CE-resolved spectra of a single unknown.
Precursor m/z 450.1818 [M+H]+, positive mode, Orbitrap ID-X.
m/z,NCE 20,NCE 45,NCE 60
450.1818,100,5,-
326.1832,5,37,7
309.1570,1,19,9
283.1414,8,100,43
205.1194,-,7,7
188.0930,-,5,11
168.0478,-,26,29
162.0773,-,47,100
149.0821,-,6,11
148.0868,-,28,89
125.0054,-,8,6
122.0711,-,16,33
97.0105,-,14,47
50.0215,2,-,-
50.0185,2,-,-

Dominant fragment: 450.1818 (C21H24N9OS+) at low energy, 162.0773 (C7H8N5+) at high energy.
1. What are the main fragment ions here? 326.1832 C15H20N9+, 309.1570 C15H17N8+, 283.1414 C13H15N8+, 188.0930 C9H10N5+, 168.0478 C8H10NOS+, 162.0773 C7H8N5+, 149.0821 C7H9N4+, 148.0868 C8H10N3+
2. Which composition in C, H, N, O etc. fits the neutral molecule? C21H23N9OS
3. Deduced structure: O=C(Cc1cccs1)NCCn1ncc2c(N3CCN(c4ncccn4)CC3)ncnc21
